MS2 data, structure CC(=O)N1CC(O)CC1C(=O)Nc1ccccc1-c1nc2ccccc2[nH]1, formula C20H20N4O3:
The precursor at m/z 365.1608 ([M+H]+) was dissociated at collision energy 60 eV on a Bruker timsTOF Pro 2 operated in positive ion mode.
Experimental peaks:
68.050:22 86.061:100 92.050:2 194.084:2 210.103:18 220.087:2 234.103:7
Ion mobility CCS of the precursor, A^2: 182.8
